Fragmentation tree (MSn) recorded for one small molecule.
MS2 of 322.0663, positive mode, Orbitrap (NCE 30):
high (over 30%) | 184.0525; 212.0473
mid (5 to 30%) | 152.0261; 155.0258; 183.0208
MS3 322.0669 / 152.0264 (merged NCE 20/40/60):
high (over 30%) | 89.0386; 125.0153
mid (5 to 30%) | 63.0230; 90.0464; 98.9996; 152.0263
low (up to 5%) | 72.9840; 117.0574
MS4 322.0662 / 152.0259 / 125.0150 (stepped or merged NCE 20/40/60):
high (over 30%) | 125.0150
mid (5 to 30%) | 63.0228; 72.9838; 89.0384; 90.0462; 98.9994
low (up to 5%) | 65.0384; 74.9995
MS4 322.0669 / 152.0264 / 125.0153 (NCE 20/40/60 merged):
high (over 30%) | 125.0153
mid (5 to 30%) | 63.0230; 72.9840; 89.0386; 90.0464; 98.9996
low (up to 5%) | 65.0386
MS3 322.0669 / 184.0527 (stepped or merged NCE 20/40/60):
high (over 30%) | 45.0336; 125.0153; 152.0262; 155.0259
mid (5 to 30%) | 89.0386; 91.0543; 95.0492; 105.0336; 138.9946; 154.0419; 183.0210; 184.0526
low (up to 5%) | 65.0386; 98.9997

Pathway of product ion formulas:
C16H17ClNO2S+, minus C8H10O2S gives C8H7ClN+, minus CHN gives C7H6Cl+
C16H17ClNO2S+, minus C8H10O2S gives C8H7ClN+, minus CHN gives C7H6Cl+
C16H17ClNO2S+, minus C7H6OS gives C9H11ClNO+
Q: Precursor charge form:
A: [M+H]+
Q: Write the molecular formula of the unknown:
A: C16H16ClNO2S
Q: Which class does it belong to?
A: Carboxylic acids and derivatives / Amino acids, peptides, and analogues
Q: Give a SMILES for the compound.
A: COC(=O)C(c1ccccc1Cl)N1CCc2sccc2C1
Q: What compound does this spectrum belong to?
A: clopidogrel
